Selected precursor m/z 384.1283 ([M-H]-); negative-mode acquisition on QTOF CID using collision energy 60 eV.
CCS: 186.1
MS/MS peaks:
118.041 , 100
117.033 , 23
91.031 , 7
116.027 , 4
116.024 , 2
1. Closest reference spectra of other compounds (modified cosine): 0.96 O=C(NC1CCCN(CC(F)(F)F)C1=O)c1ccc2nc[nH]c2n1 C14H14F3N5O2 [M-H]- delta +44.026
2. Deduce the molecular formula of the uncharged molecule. C19H17F2N5O2
3. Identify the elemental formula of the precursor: C19H16F2N5O2-
4. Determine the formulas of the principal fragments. 118.041 C6H4N3-; 91.031 C5H3N2-
5. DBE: 13
6. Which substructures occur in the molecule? amide; lactam; benzene ring; pyridine; imidazole; aryl fluoride
7. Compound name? N-{1-[(2,4-difluorophenyl)methyl]-2-oxopiperidin-3-yl}-3H-imidazo[4,5-b]pyridine-5-carboxamide
8. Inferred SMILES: O=C(NC1CCCN(Cc2ccc(F)cc2F)C1=O)c1ccc2nc[nH]c2n1
